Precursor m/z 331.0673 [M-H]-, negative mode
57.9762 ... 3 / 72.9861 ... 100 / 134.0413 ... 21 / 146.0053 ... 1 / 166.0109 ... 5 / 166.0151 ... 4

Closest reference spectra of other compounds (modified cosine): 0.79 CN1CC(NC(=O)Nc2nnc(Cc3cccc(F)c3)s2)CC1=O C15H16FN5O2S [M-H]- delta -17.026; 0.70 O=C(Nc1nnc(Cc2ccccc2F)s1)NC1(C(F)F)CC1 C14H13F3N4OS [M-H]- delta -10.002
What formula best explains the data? C15H13FN4O2S
Inferred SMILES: O=C(NCc1ccco1)Nc1nnc(Cc2ccc(F)cc2)s1
Instrument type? Bruker timsTOF Pro 2
Collision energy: 60 eV
CCS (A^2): 183.6
